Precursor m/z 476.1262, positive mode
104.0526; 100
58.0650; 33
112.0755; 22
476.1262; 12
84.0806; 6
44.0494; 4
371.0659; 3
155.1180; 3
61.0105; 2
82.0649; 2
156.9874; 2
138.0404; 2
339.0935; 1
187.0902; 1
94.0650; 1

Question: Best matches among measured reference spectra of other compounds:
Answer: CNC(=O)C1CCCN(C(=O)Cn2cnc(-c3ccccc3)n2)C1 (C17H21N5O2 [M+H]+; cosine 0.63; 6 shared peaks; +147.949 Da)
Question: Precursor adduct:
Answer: [M+H]+
Question: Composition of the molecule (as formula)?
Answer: C20H30ClN3O2S3
Question: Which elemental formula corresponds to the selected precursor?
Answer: C20H31ClN3O2S3+
Question: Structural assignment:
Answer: CN(C)CCSSCCNC(=O)C1CCN(C(=O)CSc2ccc(Cl)cc2)CC1
Question: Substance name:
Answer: 6H05
Question: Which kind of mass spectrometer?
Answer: Orbitrap ID-X
Question: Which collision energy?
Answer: merged NCE 20/30/60
